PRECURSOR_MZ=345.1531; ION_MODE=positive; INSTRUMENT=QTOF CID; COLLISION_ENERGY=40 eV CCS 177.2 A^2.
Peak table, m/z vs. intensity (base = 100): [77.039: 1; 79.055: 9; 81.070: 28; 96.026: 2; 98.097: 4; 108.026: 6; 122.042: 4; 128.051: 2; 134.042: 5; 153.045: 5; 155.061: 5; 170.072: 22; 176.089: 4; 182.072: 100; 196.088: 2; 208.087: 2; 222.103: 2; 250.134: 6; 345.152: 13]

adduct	[M+H]+
neutral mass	344.1449
fragments	250.134 C16H16N3+; 153.045 C7H6FN2O+; 108.026 C3H4F2NO+; 81.070 C6H9+; 79.055 C6H7+
formula	C18H18F2N4O
groups	amide, aniline nitrogen, nitrile, benzene ring, pyridine, pyrrolidine
smiles	CC1CC(CNc2nc3ccccc3cc2C#N)CN1C(=O)C(F)F
